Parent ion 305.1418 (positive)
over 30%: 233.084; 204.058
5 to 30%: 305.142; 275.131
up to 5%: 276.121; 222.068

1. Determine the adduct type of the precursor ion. [M+H]+
2. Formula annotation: C15H17FN4O2
3. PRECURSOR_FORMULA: C15H18FN4O2+
4. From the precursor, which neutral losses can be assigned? CH2O (formaldehyde) to 275.131
5. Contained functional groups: amide, benzene ring, aryl fluoride
6. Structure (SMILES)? Cc1nc(C(=O)N2COCC2(C)C)nn1-c1ccc(F)cc1
7. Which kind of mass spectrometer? Bruker timsTOF Pro 2
8. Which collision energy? 20 eV
9. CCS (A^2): 171.4
